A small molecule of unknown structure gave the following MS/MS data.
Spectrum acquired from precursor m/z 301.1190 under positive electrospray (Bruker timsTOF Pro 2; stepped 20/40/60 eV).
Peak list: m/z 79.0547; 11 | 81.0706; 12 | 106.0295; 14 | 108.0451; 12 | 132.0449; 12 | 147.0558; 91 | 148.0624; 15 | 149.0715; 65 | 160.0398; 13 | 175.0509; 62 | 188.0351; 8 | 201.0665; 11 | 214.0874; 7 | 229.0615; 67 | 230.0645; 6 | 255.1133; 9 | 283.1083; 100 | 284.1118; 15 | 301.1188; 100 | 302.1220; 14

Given [M+H]+, one obtains M = 301.1190 - 1.0073 = 300.1117 Da.
Exam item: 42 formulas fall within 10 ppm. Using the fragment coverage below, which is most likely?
C9H16N8O2S +0.1 ppm, 93%
C16H16N2O4 +2.4 ppm, 91%
C10H17N6O3P +5.8 ppm, 92%
C9H13FN8O3 +7.5 ppm, 93%
Coverage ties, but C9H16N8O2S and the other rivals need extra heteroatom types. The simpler C16H16N2O4 is right (+2.4 ppm; RDBE 10).
Main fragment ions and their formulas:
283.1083 C16H15N2O3+, loss of water (H2O)
229.0615 C12H9N2O3+, loss of C4H8O
175.0509 C9H7N2O2+, loss of C7H10O2
149.0715 C8H9N2O+, loss of C8H8O3
147.0558 C8H7N2O+, loss of C8H10O3
Parts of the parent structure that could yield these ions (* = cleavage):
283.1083 *C(=O)C1CC=CCC1C(=O)Nc1ccc2oc(C)nc2c1
175.0509 *C(=O)Nc1ccc2oc(C)nc2c1
149.0715 *Nc1ccc2oc(C)nc2c1
147.0558 *Nc1ccc2oc(C)nc2c1
The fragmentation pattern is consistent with c12cc(NC(=O)C3CC=CCC3C(=O)O)ccc1oc(C)n2, formula C16H16N2O4.
